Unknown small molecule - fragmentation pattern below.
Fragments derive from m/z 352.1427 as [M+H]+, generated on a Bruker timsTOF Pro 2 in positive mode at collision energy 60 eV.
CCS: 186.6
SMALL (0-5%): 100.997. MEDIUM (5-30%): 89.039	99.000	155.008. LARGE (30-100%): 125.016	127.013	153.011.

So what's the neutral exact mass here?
351.1350
Precursor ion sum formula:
C17H23ClN3O3+
Propose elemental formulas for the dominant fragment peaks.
153.011 C8H6ClO+; 125.016 C7H6Cl+; 89.039 C7H5+
State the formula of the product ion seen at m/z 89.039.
C7H5+
State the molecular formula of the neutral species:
C17H22ClN3O3
What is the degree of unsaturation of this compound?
8
Can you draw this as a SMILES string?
Cc1cc(Cl)ccc1C(=O)N1CCN(C2(C(N)=O)CCOC2)CC1
